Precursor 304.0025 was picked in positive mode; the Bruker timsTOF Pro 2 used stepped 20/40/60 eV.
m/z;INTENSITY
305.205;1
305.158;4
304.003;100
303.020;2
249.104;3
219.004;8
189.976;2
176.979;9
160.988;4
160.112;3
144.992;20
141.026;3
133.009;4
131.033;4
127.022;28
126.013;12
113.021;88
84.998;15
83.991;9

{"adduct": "[M+H-CH3OH]+", "neutral_mass": "335.0210", "candidate_formulas": "C11H11F2N3O3S2 (+1.3 ppm), C12H11ClFNO7 (+1.9 ppm), C16H5F4NO3 (+2.6 ppm), C15H14NO2PS2 (+3.2 ppm); 99 CHNOPSFCl formulas within 10 ppm", "formula": "C11H11F2N3O3S2", "precursor_ion": "C10H8F2N3O2S2+", "fragments": "176.979 C4H5N2O2S2+; 113.021 C6H3F2+", "smiles": "COC(C)c1nsc(NS(=O)(=O)c2ccc(F)c(F)c2)n1"}
